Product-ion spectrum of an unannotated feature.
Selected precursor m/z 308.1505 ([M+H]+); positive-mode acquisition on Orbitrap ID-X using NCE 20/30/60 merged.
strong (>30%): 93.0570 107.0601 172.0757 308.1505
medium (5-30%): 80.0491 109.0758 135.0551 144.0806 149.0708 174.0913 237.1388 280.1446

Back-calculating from [M+H]+, 308.1505 - 1.0073 yields a neutral mass of 307.1432 Da.
12 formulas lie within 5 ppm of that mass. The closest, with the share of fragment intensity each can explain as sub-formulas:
C17H17N5O -0.3 ppm, 100%
C9H19ClFN9 -1.2 ppm, 96%
C12H17F4N5 +4.0 ppm, 60%
C14H18FN5O2 -4.0 ppm, 100%
C16H21NO5 +4.1 ppm, 57%
Candidate C17H17N5O preferred (-0.3 ppm, RDBE 12); candidates such as C14H18FN5O2 achieve the same coverage only with more heteroatom kinds.
Product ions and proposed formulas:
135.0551 C7H7N2O+, loss of C10H11N3
109.0758 C6H9N2+, loss of C11H9N3O
107.0601 C6H7N2+, loss of C11H11N3O
93.0570 C6H7N+, loss of C11H11N4O
80.0491 C5H6N+, loss of C12H12N4O
Candidate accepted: CCc1ccc(-n2cc(C(=O)NCc3ccncc3)nn2)cc1, C17H17N5O.
